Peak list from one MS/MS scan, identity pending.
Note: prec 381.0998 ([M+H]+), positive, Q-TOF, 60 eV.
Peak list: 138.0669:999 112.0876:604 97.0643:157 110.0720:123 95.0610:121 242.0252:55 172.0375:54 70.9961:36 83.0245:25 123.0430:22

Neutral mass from [M+H]+: 381.0998 - 1.0073 = 380.0925 Da.
162 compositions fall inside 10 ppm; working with C17H15F3N4OS (+1.7 ppm; RDBE 11).
My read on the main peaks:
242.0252 C11H7F3NS+, loss of C6H9N3O
138.0669 C6H8N3O+, loss of C11H8F3NS
112.0876 C5H10N3+, loss of C12H6F3NOS
Fragment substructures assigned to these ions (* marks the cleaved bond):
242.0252 *Cc1csc(-c2ccc(C(F)(F)F)cc2)n1
138.0669 *C(=O)Nc1cc(C)nn1C
112.0876 *Nc1cc(C)nn1C
The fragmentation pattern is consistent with Cc1cc(NC(=O)Cc2csc(-c3ccc(C(F)(F)F)cc3)n2)n(C)n1, formula C17H15F3N4OS.
